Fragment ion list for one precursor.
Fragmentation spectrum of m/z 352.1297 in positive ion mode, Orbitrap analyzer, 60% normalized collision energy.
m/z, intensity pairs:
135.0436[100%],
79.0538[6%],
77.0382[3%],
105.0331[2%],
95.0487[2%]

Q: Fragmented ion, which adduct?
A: [M+H]+
Q: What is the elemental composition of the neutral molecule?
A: C19H17N3O4
Q: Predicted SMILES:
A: CCOC(=O)c1nc(NCc2ccc3c(c2)OCO3)c2ccccc2n1
Q: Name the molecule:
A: ETHYL 4-{[(2H-1,3-BENZODIOXOL-5-YL)METHYL]AMINO}QUINAZOLINE-2-CARBOXYLATE
